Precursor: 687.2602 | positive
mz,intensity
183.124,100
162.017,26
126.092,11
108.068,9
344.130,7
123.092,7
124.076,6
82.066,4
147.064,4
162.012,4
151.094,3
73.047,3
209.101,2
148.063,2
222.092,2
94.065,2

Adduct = [2M+H]+
Formula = C14H16F3N5O2
Fragments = 183.124 C8H15N4O+; 123.092 C7H11N2+; 82.066 C5H8N+
Smiles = COC1CN(C(=O)c2c[nH]c(C(F)(F)F)c2)CC1c1cn(C)nn1
Name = 4-[(3S,4S)-4-methoxy-1-[5-(trifluoromethyl)-1H-pyrrole-3-carbonyl]pyrrolidin-3-yl]-1-methyl-1H-1,2,3-triazole
Instrument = Bruker timsTOF Pro 2
Collision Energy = 60 eV
Ccs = 241.5
